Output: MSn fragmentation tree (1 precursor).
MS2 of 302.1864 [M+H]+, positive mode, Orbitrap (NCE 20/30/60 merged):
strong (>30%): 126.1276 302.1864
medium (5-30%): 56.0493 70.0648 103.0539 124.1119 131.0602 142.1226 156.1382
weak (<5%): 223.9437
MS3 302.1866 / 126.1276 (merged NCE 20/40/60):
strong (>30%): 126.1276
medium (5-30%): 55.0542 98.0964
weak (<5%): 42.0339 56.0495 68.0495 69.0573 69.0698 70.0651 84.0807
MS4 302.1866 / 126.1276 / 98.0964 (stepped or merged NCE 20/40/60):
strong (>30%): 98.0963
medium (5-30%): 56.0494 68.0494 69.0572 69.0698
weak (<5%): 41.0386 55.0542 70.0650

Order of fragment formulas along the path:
C17H24N3O2+, minus C9H8N2O2 gives C8H16N+, minus C2H4 gives C6H12N+
Q: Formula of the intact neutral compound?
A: C17H23N3O2
Q: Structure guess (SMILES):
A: C(C)C1(CO)CCN(C(=O)Cn2cc3ccccc3n2)CC1
